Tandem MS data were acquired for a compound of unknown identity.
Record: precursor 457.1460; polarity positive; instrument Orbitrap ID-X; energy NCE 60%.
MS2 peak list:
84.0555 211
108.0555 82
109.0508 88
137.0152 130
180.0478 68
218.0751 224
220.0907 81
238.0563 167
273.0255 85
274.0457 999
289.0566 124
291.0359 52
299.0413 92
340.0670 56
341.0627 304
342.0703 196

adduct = [M+H]+
formula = C23H25ClN4O2S
smiles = Cc1sc2c(c1C)C(c1ccc(Cl)cc1)=NC(CC(=O)OC(C)(C)C)c1nnc(C)n1-2
